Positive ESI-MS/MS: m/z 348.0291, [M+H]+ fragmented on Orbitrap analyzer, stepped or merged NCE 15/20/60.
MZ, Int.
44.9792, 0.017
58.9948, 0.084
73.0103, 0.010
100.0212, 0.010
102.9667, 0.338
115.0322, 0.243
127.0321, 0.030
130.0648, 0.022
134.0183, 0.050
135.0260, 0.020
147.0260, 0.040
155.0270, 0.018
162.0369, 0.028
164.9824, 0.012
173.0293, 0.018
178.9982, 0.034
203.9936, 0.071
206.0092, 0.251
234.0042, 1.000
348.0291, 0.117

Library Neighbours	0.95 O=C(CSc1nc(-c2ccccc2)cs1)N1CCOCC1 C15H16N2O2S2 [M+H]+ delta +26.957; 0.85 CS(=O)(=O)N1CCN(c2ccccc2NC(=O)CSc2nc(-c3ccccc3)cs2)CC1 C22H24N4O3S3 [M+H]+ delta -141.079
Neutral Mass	347.0221
Formula	C15H13N3OS3
Fragments	234.0042 C11H8NOS2+, 206.0092 C10H8NS2+, 203.9936 C10H6NS2+, 115.0322 C4H7N2S+, 58.9948 C2H3S+
Groups	amide, thioether, benzene ring, thiazole
Smiles	Cc1csc(NC(=O)CSc2nc(-c3ccccc3)cs2)n1
